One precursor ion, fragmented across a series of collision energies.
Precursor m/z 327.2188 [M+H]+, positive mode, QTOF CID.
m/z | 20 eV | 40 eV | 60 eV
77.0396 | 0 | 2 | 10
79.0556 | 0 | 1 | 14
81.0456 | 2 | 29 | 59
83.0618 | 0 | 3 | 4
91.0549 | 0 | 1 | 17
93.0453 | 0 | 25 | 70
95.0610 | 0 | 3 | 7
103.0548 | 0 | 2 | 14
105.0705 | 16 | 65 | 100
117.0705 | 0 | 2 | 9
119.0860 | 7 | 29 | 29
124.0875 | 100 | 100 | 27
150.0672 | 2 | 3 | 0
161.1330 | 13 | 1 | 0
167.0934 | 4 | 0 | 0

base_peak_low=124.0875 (C6H10N3+); base_peak_high=105.0705 (C8H9+)
Main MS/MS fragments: 161.1330 C12H17+; 124.0875 C6H10N3+; 105.0705 C8H9+; 103.0548 C8H7+; 93.0453 C5H5N2+; 91.0549 C7H7+; 81.0456 C4H5N2+; 79.0556 C6H7+
Which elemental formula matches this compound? C19H26N4O
Structure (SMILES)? Cc1ccccc1C(NC(=O)N(C)Cc1cnccn1)C(C)(C)C
